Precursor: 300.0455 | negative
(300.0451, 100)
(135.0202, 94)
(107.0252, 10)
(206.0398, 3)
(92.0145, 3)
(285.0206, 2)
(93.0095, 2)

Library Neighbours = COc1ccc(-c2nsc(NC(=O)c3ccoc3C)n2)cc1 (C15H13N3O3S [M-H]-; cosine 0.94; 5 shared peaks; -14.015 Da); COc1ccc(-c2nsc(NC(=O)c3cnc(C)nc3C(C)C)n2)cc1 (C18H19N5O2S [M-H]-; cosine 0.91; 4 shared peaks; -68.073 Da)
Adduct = [M-H]-
Candidate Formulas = C14H9ClFN5 (-0.9 ppm), C14H11N3O3S (+2.2 ppm), C12H13F2N3S2 (+2.9 ppm), C16H12ClNO3 (+7.3 ppm), C8H16ClN3O5S (+9.5 ppm); 52 CHNOPSFCl formulas within 10 ppm
Formula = C14H11N3O3S
Fragments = 206.0398 C9H8N3OS-
Groups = amide, methoxy, benzene ring, furan
Smiles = C(=O)(Nc1nc(-c2cccc(OC)c2)ns1)c1ccoc1
Instrument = Bruker timsTOF Pro 2
Collision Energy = 20/40/60 eV combined
Ccs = 170.1
